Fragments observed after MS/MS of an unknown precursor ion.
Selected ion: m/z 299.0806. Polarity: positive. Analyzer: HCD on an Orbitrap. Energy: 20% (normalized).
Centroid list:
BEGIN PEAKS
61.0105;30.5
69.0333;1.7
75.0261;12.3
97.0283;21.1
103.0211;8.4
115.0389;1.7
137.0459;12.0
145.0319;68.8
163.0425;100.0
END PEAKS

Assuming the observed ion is [M+H]+, M is 299.0806 - 1.0073 = 298.0733 Da.
Q: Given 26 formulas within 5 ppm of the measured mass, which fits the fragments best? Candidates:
C9H16F2N4OS2 -0.1 ppm, 87%
C11H14N4O4S -0.8 ppm, 100%
C9H8F2N8O2 -1.7 ppm, 79%
C10H18O8S +3.6 ppm, 95%
C8H15FN4O5S -4.7 ppm, 95%
Discriminating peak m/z 137.0459: C11H14N4O4S explains as C5H5N4O+; C10H18O8S has no candidate.
Record: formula C11H14N4O4S; mass accuracy -0.8 ppm; RDBE 7; chosen by fragment support.
So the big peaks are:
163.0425 C6H11O3S+, loss of C5H4N4O
145.0319 C6H9O2S+, loss of C5H6N4O2
137.0459 C5H5N4O+, loss of C6H10O3S
103.0211 C4H7OS+, loss of C7H8N4O3
97.0283 C5H5O2+, loss of C6H10N4O2S
75.0261 C3H7S+, loss of C8H8N4O4
61.0105 C2H5S+, loss of C9H10N4O4
Which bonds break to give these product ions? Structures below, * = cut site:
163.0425 *C1OC(CSC)C(O)C1O
137.0459 *n1cnc2c(=O)nc[nH]c21
103.0211 *C(O)C(*)CSC
75.0261 *C(*)CSC
The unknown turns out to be 5'-Methylthioinosine; its formula is C11H14N4O4S and its SMILES is CSCC1OC(n2cnc3c(=O)nc[nH]c32)C(O)C1O.
Class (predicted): 5-deoxyribonucleosides / 5-deoxy-5-thionucleosides
